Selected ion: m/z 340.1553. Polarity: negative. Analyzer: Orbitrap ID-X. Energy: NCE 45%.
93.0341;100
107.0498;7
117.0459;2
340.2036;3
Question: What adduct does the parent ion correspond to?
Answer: [M-H]-
Question: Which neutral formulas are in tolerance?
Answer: C18H25F2NOS (+0.2 ppm), C20H23NO4 (-0.4 ppm), C12H25ClFN5O3 (-1.2 ppm), C15H32ClNOS2 (+3.5 ppm), C21H24FNS (+3.6 ppm); 22 CHNOPSFCl formulas within 5 ppm
Question: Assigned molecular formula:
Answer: C20H23NO4
Question: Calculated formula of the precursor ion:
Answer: C20H22NO4-
Question: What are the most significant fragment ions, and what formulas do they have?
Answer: 107.0498 C7H7O-; 93.0341 C6H5O-
Question: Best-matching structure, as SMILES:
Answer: O1C(C)CN(CCOc2cccc(C(=O)O)c2)CC1c1ccccc1
